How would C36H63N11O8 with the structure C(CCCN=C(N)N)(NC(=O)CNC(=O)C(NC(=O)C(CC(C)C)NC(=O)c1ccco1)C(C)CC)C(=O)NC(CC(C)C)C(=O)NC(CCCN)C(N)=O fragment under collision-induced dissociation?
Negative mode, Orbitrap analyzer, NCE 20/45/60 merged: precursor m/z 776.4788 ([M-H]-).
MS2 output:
[129.1030 17] C6H13N2O-
[130.0983 43] C5H12N3O-
[152.0826 15] C7H10N3O-
[155.0824 28] C7H11N2O2-
[165.0907 30] C8H11N3O-
[187.1195 24] C7H15N4O2-
[208.1451 98] C11H18N3O-
[223.1083 13] C11H15N2O3-
[225.1711 42] C11H21N4O-
[243.1820 45] C11H23N4O2-
[282.1946 14] C13H24N5O2-
[318.1822 21] C17H24N3O3-
[336.1924 16] C17H26N3O4-
[339.2506 32]
[357.2607 22] C16H33N6O3-
[414.2829 19] C18H36N7O4-
[776.4772 100] C36H62N11O8-
